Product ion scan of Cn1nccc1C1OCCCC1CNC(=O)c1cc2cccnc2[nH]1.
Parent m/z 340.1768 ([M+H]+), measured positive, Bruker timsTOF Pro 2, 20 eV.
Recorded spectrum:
major: [167.1187, 179.1188, 340.1777]
moderate: [145.0404, 174.0668]
minor: [162.0672]
Ion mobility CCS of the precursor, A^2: 179.7
